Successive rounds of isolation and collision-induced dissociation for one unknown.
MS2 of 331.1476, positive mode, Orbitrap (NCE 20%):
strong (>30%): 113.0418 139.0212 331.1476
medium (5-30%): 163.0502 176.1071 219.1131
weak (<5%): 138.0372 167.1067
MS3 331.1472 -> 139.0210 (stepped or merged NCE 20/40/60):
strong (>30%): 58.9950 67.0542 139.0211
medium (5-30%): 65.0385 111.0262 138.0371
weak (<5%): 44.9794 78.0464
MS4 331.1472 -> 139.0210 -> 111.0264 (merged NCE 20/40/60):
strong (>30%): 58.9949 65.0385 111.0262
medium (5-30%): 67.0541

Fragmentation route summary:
C18H23N2O2S+ -(C11H16N2O)-> C7H7OS+ -(CO)-> C6H7S+
1. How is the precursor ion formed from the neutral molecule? [M+H]+
2. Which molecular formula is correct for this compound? C18H22N2O2S
3. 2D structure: CCCCOc1cccc(C=NNC(=O)c2csc(C)c2C)c1
